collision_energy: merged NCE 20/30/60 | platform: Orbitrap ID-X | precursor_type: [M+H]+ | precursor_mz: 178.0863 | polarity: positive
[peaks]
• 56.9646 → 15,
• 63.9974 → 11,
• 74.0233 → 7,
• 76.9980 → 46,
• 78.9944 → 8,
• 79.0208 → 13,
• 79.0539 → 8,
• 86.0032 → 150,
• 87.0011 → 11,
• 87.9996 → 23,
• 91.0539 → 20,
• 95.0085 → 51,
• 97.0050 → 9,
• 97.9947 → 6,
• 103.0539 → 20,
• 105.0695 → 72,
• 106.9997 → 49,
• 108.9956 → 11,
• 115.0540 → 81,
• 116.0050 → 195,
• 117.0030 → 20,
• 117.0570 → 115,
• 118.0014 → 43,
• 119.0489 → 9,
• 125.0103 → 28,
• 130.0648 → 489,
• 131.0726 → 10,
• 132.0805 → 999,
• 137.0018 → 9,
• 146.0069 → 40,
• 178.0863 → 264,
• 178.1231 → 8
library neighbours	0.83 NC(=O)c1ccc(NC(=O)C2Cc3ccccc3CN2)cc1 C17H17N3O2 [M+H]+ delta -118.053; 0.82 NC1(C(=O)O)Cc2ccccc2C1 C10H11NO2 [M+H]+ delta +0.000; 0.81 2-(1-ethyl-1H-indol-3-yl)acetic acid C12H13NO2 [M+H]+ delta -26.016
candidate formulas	C10H11NO2 (+0.3 ppm)
formula	C10H11NO2
precursor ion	C10H12NO2+
class	Tetrahydroisoquinolines
smiles	O=C(O)C1Cc2ccccc2CN1
name	(1)-1,2,3,4-Tetrahydroisoquinoline-3-carboxylic acid
